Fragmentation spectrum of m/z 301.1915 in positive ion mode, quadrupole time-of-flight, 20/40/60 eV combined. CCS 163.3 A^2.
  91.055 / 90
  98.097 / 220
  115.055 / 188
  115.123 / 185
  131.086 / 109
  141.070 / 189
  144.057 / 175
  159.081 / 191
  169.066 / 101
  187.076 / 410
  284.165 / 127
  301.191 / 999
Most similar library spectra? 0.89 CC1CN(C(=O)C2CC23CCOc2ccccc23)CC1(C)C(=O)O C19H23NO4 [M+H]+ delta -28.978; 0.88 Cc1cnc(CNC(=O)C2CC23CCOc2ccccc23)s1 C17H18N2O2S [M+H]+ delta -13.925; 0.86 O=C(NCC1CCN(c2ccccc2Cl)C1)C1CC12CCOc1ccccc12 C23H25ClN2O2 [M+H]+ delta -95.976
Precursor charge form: [M+H]+
Exact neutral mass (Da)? 300.1838
Formula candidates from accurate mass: C10H26ClFN6O (+0.5 ppm), C11H24N8S (-0.8 ppm), C18H24N2O2 (+1.5 ppm), C15H25FN2O3 (-2.3 ppm), C13H25ClN6 (+4.3 ppm); 17 CHNOPSFCl formulas within 10 ppm
Predicted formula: C18H24N2O2
Peak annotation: 187.076 C12H11O2+, 159.081 C11H11O+, 141.070 C11H9+, 115.055 C9H7+, 98.097 C6H12N+
SMILES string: NCC1CCCN(C(=O)C2CC23CCOc2ccccc23)C1
